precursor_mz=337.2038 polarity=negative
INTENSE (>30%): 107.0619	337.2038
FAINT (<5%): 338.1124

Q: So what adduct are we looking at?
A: [M-H]-
Q: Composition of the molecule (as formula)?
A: C20H26N4O
Q: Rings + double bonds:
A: 10
Q: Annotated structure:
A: C1CC(NC(=O)Nc2ccncc2C)CCN1C(C)c1ccccc1
Q: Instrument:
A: Bruker timsTOF Pro 2
Q: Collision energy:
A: 20 eV
Q: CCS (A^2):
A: 202.2
